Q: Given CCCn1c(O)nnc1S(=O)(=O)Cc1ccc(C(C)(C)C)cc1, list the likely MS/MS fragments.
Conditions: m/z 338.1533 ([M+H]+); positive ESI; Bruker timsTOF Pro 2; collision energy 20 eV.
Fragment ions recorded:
'147.1175' '821' "C11H15+"; '176.0822' '45'; '232.1449' '232'; '274.1916' '999'
Collision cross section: 177.8
